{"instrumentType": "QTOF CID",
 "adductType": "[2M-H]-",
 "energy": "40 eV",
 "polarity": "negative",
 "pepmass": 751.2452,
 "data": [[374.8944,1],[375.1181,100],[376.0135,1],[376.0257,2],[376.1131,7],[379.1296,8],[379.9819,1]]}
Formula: C19H21FN2O3S
